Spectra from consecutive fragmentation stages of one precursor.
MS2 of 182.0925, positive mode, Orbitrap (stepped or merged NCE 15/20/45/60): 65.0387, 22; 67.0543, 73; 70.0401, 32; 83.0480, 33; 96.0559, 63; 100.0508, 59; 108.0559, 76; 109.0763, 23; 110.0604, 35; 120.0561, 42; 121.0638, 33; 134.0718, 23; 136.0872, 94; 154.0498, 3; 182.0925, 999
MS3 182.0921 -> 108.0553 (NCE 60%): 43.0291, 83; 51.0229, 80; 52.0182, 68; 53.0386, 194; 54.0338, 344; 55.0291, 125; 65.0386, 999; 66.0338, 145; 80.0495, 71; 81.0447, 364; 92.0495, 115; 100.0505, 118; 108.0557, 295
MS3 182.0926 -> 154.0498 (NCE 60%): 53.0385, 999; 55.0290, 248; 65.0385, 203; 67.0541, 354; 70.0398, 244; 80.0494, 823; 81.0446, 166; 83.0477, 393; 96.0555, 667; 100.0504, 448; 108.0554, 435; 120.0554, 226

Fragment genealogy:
C8H12N3O2+ -(C3H6O2)-> C5H6N3+
- What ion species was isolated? [M+H]+
- Neutral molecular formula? C8H11N3O2
- Which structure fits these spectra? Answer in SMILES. O=C(O)C1CCc2nncn2CC1
